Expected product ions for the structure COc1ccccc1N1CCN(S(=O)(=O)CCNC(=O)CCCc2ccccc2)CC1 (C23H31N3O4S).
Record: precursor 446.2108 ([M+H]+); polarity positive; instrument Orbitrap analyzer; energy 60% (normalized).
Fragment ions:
254.0845,0.11|193.1335,0.25|192.1255,0.07|190.1226,0.29|150.0911,1.00|147.0803,0.32|146.0961,0.12|135.0677,0.05|129.0696,0.26|105.0692,0.06|91.0539,0.42|44.0492,0.08
